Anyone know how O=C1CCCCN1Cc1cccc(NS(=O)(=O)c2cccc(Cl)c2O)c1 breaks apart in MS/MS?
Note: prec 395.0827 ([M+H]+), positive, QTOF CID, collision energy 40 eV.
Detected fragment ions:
dominant [>30%] | 106.065, 205.134
intermediate [5-30%] | 197.084, 112.076, 232.053, 196.076
minor [<5%] | 168.081, 84.081
Ion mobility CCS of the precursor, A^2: 178.6
